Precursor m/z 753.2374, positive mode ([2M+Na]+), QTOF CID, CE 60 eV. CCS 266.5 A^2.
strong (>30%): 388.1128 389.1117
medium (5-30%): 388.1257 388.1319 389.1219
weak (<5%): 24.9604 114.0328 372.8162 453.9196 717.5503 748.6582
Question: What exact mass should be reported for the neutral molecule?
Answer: 365.1232
Question: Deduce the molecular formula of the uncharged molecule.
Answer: C17H23N3O2S2
Question: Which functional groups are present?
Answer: amide; thioether; thiazole
Question: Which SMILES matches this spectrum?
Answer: C1CC1N(C)C(=O)C1CSCN1C(=O)c1sc(CC2CC2)nc1C
